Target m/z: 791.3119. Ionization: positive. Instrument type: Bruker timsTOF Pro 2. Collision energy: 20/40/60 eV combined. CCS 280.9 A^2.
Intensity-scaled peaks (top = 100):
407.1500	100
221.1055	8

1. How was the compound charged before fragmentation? [2M+Na]+
2. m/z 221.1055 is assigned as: C13H14N2Na+
3. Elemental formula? C20H24N4O2S
4. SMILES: O=C(CSc1nc2c(n1-c1ccccc1)CCCC2)NC1CCCNC1=O
